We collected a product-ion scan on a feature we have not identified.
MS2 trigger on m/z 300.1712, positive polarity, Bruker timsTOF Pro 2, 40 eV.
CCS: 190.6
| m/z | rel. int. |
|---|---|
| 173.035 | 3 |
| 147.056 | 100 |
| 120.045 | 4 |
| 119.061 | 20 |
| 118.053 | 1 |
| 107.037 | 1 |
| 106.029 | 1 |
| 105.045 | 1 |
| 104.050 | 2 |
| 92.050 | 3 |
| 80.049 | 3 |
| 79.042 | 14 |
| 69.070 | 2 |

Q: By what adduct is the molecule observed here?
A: [M+H]+
Q: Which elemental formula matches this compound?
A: C17H21N3O2
Q: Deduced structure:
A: CC1(C)CCC(NC(=O)c2cc(-c3ccncc3)on2)CC1
Q: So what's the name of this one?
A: N-(4,4-dimethylcyclohexyl)-5-(pyridin-4-yl)-1,2-oxazole-3-carboxamide
